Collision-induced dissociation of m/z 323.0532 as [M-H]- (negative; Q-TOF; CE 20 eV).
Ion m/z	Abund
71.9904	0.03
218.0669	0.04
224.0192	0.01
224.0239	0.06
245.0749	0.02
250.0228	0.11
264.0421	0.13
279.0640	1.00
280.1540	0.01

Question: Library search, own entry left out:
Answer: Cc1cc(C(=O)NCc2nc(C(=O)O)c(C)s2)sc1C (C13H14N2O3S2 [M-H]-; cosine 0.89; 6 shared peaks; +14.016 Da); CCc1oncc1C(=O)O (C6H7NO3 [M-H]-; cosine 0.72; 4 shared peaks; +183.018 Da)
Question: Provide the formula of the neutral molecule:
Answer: C14H16N2O3S2
Question: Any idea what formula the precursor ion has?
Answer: C14H15N2O3S2-
Question: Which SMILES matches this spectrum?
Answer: CCc1sc(C(=O)NCc2nc(C(=O)O)c(C)s2)cc1C
